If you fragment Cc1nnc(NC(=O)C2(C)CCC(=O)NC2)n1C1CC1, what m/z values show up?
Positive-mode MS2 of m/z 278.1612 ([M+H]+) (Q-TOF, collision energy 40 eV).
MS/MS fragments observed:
abundant [>30%]: 139.0988 165.0777 207.1255. less abundant [5-30%]: 112.0768 151.0987 191.1184 221.1404 249.1360.
CCS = 161.2
